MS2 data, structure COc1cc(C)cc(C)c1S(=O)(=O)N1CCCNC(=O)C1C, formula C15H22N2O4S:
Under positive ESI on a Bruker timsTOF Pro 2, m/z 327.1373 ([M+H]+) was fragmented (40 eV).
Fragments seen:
77.0397: 91 = C6H5+
79.0552: 146
84.0818: 41 = C5H10N+
91.0552: 153 = C7H7+
103.0550: 111 = C8H7+
105.0712: 999 = C8H9+
107.0864: 131 = C8H11+
108.0577: 25
115.0550: 45 = C9H7+
117.0706: 48 = C9H9+
120.0574: 32 = C8H8O+
123.0814: 111 = C8H11O+
135.0811: 114 = C9H11O+
151.0765: 274
163.0541: 77
199.0436: 147 = C9H11O3S+
Collision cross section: 168.3
